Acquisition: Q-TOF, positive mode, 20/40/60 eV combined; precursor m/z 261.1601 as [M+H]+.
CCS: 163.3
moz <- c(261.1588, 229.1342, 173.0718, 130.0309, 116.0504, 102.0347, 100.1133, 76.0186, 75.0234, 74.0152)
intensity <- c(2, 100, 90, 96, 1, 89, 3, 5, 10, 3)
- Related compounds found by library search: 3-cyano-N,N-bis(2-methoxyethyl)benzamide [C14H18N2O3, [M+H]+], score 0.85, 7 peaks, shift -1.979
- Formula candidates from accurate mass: C8H20N8S (-1.3 ppm), C15H20N2O2 (+1.3 ppm), C10H20F4N2O (+6.3 ppm); 8 CHNOPSFCl formulas within 10 ppm
- What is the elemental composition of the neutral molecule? C15H20N2O2
- Compute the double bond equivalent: 7
- Groups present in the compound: amide, methoxy, nitrile, benzene ring
- Annotated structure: COCCN(CC(C)C)C(=O)c1cccc(C#N)c1
